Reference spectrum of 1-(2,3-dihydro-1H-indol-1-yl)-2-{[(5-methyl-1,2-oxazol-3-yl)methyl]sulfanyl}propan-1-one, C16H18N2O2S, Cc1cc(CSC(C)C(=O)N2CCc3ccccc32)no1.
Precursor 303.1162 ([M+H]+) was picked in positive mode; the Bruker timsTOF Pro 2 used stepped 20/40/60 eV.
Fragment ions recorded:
M/Z  Abund
73.0109  2
80.0495  10
87.0262  3
96.0446  7
97.0107  2
98.0600  2
110.0603  5
113.0060  4
113.0299  2
114.0374  9
115.0217  2
118.0657  3
120.0809  7
146.0970  5
156.0484  100
158.0449  5
184.0434  28
Ion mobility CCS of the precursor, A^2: 168.8
